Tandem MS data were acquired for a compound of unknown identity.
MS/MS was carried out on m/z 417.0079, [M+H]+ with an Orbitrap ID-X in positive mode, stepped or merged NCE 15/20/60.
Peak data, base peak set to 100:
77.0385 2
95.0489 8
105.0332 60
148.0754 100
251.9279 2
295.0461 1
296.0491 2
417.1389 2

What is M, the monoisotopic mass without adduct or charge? 416.0000. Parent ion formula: C16H15Cl2N2O5S+. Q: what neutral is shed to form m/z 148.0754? C7H5Cl2NO4S. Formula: C16H14Cl2N2O5S. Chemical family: Benzoic acids and derivatives. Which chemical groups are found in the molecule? ester; amide; sulfonamide; benzene ring; aryl chloride. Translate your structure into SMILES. NS(=O)(=O)c1cc(C(=O)OCCNC(=O)c2ccccc2)c(Cl)cc1Cl.
